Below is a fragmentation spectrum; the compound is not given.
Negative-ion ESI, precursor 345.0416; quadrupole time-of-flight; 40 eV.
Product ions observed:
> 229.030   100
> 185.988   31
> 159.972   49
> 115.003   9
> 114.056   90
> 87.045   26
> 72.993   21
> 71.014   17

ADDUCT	[M-H]-
PRECURSOR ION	C14H15Cl2N2O4-
FRAGMENTS	229.030 C10H11Cl2N2-, 185.988 C8H6Cl2N-, 159.972 C6H4Cl2N-, 114.056 C5H8NO2-, 72.993 C2HO3-
FORMULA	C14H16Cl2N2O4
NAME	2-{2-[4-(2,4-dichlorophenyl)piperazin-1-yl]-2-oxoethoxy}acetic acid
SMILES	O=C(O)COCC(=O)N1CCN(c2ccc(Cl)cc2Cl)CC1
